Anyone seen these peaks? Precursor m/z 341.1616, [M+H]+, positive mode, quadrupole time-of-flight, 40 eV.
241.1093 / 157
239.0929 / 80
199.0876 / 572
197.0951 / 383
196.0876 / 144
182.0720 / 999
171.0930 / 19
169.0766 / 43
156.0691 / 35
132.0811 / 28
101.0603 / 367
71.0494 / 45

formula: C18H20N4O3
groups: methoxy; benzene ring; pyrazole
smiles: COC1(c2nnc(-c3cnn(-c4cccc(C)c4)c3C)o2)CCOC1
name: 2-(3-methoxyoxolan-3-yl)-5-[5-methyl-1-(3-methylphenyl)-1H-pyrazol-4-yl]-1,3,4-oxadiazole
